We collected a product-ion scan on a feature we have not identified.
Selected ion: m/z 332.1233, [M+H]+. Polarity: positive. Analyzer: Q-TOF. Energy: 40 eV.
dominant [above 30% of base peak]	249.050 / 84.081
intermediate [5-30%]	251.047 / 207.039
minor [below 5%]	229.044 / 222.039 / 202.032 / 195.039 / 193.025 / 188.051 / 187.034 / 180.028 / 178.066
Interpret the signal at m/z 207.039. C10H8FN2S+. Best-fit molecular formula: C17H18FN3OS. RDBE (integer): 10. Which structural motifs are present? lactam; secondary amine; benzene ring; piperidine; thiazole; aryl fluoride. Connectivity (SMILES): O=C1CCc2cc(-c3csc(C4CCCCN4)n3)c(F)cc2N1.
